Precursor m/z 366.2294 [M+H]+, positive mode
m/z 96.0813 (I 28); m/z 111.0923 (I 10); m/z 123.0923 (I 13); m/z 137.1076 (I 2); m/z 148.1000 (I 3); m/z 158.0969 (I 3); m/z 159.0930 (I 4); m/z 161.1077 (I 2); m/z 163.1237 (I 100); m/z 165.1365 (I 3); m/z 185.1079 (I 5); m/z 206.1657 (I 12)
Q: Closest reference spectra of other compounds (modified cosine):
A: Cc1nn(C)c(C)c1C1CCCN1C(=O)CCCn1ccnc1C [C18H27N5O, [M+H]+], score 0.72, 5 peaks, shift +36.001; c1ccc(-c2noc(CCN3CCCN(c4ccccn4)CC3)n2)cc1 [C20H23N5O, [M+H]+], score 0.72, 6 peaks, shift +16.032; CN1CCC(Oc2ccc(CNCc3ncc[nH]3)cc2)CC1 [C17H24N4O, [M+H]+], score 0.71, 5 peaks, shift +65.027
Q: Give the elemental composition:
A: C21H27N5O
Q: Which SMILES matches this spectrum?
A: c1(C)c(C2CCCN2C(C)c2nc(-c3ccccc3C)no2)c(C)nn1C
Q: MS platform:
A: Bruker timsTOF Pro 2
Q: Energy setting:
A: 40 eV
Q: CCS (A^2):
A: 180.7
